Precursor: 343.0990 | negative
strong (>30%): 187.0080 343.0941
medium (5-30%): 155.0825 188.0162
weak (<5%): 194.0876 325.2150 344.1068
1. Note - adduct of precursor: [M-H]-
2. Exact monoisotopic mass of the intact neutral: 344.1058
3. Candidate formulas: C16H22Cl2N2O2 (+1.3 ppm), C13H10F2N10 (+1.4 ppm), C14H17F5O4 (+4.6 ppm), C13H26FO3PS2 (+5.2 ppm); 93 CHNOPSFCl formulas within 10 ppm
4. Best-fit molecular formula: C16H22Cl2N2O2
5. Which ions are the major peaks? 187.0080 C9H9Cl2-, 155.0825 C7H11N2O2-
6. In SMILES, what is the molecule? CC(C)(CNC(=O)N1CCCC(O)C1)c1ccc(Cl)c(Cl)c1
7. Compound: N-[2-(3,4-dichlorophenyl)-2-methylpropyl]-3-hydroxypiperidine-1-carboxamide
8. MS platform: Bruker timsTOF Pro 2
9. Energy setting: 20/40 eV combined
10. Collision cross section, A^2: 181.4
